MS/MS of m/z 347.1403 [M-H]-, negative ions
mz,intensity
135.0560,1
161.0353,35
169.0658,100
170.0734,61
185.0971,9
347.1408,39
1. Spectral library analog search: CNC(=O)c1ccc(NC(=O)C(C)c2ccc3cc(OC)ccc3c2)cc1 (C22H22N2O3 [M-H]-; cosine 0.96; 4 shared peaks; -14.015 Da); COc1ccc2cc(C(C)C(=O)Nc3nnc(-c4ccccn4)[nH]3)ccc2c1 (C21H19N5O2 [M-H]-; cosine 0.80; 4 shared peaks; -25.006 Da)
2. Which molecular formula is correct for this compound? C21H20N2O3
3. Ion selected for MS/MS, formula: C21H19N2O3-
4. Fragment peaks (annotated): 170.0734 C12H10O-, 169.0658 C12H9O-, 161.0353 C8H5N2O2-
5. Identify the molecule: 4-[2-(6-methoxynaphthalen-2-yl)propanamido]benzamide
6. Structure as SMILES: COc1ccc2cc(C(C)C(=O)Nc3ccc(C(N)=O)cc3)ccc2c1
7. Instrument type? Bruker timsTOF Pro 2
8. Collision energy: 20/40/60 eV combined
9. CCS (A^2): 197.2
